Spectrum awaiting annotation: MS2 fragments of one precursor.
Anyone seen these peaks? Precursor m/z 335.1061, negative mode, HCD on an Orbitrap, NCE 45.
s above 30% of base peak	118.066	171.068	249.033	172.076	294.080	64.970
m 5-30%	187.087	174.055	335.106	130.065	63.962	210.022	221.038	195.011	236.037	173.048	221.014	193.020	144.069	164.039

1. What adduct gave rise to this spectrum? [M-H]-
2. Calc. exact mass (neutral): 336.1144
3. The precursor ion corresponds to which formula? C16H19N2O4S-
4. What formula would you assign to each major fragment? 294.080 C14H16NO4S-, 249.033 C11H9N2O3S-, 172.076 C11H10NO-
5. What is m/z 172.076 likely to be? C11H10NO-
6. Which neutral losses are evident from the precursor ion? C2H3N (acetonitrile) to 294.080
7. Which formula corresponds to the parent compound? C16H20N2O4S
8. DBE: 8
9. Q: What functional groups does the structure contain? sulfonamide, benzene ring
10. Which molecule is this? 4-(3,5-DIMETHYL-1,2-OXAZOL-4-YL)-N-[(OXOLAN-2-YL)METHYL]BENZENE-1-SULFONAMIDE
11. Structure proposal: O1CCCC1CNS(=O)(=O)c1ccc(-c2c(C)noc2C)cc1
